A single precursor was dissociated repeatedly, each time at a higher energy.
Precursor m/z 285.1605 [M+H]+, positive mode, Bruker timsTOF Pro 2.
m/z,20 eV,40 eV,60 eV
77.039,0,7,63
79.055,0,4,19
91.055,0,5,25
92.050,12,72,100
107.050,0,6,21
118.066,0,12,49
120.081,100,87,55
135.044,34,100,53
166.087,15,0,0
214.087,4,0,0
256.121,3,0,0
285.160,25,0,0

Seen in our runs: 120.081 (C8H10N+) tops the low-energy scan, 92.050 (C6H6N+) tops the high-energy scan.
Fragments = 166.087 C9H12NO2+; 135.044 C8H7O2+; 120.081 C8H10N+; 118.066 C8H8N+; 107.050 C7H7O+; 92.050 C6H6N+; 91.055 C7H7+; 79.055 C6H7+
Formula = C17H20N2O2
Smiles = c1cc(C(CC)N(C)Cc2cccc(C(=O)O)c2)ccn1
